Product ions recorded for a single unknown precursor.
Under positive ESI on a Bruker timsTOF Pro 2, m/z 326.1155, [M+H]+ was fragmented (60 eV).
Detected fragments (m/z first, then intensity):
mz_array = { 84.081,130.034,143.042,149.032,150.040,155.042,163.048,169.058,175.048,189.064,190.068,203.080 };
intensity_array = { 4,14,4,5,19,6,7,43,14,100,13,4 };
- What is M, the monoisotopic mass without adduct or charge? 325.1072
- Precursor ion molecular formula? C12H19F3N3O2S+
- Assigned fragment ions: 189.064 C8H8F3N2+, 175.048 C7H6F3N2+, 169.058 C8H7F2N2+, 163.048 C6H6F3N2+, 149.032 C5H4F3N2+
- Seeing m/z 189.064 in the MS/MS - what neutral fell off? C4H11NO2S
- Elemental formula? C12H18F3N3O2S
- Rings/DBs: 4
- List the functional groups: sulfonamide; imidazole; trifluoromethyl
- In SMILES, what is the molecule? CCS(=O)(=O)N(C)CC1CCc2nc(C(F)(F)F)cn2C1
